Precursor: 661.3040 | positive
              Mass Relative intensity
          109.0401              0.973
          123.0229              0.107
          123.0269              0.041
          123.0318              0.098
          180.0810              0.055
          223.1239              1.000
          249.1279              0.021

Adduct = [2M+H]+
Neutral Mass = 330.1492
Formula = C17H19FN4O2
Smiles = C(=O)(c1ccc(F)cc1)N1CCCN(C(=O)c2cn[nH]c2C)CC1
Instrument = Bruker timsTOF Pro 2
Collision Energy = 60 eV
Ccs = 240.5
